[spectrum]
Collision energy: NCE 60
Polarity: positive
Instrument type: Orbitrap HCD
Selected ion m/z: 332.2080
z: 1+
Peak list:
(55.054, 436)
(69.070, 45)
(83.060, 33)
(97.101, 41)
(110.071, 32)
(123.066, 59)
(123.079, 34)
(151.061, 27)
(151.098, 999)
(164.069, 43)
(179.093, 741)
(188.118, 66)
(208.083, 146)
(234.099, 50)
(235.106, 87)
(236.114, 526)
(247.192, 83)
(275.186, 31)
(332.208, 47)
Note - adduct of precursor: [M+H]+
Which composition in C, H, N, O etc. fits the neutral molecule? C17H25N5O2
Output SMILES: c12nc3c(c(=O)n(C)c(=O)n3C)n1CCCN2C1CCC(C)CC1
